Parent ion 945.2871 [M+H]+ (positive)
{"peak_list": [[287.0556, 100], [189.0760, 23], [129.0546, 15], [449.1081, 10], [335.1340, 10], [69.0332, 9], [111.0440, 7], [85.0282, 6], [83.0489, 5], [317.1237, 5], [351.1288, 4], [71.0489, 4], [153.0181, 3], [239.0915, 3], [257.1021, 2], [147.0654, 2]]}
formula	C41H52O25
smiles	CC(=O)OC1C(C)OC(OC2C(Oc3c(-c4ccc(O)cc4)oc4cc(OC5OC(CO)C(O)C(O)C5O)cc(O)c4c3=O)OC(COC3OC(C)C(O)C(O)C3O)C(O)C2O)C(O)C1O
instrument	Orbitrap ID-X
collision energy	stepped or merged NCE 15/20/60
